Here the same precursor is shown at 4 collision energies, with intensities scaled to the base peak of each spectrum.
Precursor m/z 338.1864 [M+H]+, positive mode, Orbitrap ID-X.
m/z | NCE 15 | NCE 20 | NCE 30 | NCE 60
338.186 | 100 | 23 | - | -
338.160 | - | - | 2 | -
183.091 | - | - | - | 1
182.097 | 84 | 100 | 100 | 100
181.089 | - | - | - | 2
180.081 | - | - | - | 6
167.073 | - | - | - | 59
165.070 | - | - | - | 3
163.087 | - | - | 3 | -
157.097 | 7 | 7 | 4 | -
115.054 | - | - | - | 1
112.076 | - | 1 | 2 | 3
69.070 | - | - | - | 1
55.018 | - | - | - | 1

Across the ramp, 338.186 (C20H24N3O2+) is the base peak at the low end and 182.097 (C13H12N+) at the high end.
Which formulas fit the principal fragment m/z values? 182.097 C13H12N+, 167.073 C12H9N+. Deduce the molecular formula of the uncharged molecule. C20H23N3O2. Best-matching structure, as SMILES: CC(NC(=O)C1(C)CCC(=O)NC1)c1ccc(-c2cccnc2)cc1.
